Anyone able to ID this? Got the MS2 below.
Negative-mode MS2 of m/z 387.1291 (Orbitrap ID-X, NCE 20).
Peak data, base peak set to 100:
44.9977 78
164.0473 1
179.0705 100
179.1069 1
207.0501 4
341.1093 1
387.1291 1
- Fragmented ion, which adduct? [M+HCOO]-
- m/z 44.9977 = CHO2-
- Neutral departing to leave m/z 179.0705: C7H12O7
- Best-fit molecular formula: C16H22O8
- From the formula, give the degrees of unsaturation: 6
- Give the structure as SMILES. CCC(=O)c1ccc(OC2OC(CO)C(O)C(O)C2O)c(OC)c1
- Compound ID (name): Praeroside
